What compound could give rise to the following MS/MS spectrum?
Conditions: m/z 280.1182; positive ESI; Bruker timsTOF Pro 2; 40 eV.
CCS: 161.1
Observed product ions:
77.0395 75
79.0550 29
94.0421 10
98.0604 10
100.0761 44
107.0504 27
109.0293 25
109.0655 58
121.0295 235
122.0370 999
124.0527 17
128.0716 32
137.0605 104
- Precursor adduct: [M+H]+
- Suggest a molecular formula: C14H17NO5
- Canonical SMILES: C(C(=O)O)N(C(=O)COc1ccccc1OC)C1CC1
